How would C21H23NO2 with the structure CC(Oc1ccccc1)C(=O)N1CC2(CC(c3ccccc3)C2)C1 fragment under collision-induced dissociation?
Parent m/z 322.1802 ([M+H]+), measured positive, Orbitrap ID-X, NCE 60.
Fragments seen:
Abundant (>30%) | 56.0254	85.0519	91.0539	93.0696	95.0488	121.0645	129.0696
Less abundant (5-30%) | 56.0493	57.0571	77.0383	84.0441	103.0540	115.0540	128.0618	142.0775
